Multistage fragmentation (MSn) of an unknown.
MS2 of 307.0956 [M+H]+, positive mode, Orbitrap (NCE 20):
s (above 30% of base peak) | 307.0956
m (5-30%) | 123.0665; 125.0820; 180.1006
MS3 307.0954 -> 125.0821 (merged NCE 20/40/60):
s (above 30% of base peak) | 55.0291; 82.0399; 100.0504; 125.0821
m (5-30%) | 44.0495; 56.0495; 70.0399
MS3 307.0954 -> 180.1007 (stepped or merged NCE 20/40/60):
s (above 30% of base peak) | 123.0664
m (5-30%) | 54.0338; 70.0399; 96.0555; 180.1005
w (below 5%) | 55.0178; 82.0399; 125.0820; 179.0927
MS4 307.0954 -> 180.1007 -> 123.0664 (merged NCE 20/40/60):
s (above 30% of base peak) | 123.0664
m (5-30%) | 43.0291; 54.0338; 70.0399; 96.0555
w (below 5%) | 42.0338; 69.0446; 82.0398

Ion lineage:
C14H16ClN4O2+ -(C9H7ClO2)-> C5H9N4+
C14H16ClN4O2+ -(C6H4ClO)-> C8H12N4O+ -(C3H5O)-> C5H7N4+
1. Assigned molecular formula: C14H15ClN4O2
2. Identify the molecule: 2-(3-CHLOROPHENOXY)-1-{5H,6H,7H,8H-[1,2,4]TRIAZOLO[4,3-A]PYRAZIN-7-YL}PROPAN-1-ONE
3. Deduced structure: c1nnc2n1CCN(C(=O)C(C)Oc1cccc(Cl)c1)C2
